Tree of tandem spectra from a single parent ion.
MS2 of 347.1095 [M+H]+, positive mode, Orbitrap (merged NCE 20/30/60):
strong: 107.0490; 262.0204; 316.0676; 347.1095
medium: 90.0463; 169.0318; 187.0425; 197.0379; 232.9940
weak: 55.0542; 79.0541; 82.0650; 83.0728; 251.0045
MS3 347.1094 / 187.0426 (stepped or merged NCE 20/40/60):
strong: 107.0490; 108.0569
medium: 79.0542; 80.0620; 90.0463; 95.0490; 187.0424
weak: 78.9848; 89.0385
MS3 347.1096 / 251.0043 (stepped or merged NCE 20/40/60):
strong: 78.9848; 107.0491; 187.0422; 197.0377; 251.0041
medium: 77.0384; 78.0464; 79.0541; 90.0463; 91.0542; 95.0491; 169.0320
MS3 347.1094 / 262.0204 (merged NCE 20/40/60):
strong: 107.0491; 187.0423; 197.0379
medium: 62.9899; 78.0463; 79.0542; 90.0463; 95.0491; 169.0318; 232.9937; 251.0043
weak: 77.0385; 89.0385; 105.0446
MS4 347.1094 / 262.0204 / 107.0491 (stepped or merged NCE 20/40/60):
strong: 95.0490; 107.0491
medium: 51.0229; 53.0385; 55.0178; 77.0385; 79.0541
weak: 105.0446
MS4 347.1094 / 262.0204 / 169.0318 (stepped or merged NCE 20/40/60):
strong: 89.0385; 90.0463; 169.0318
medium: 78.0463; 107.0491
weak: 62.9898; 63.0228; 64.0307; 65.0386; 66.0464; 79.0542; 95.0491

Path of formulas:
C14H23N2O4S2+, minus C5H11N gives C9H12NO4S2+, minus CH3NO2S gives C8H9O2S+
1. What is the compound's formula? C14H22N2O4S2
2. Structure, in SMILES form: CNC1CCN(S(=O)(=O)c2cc(S(C)(=O)=O)ccc2C)CC1
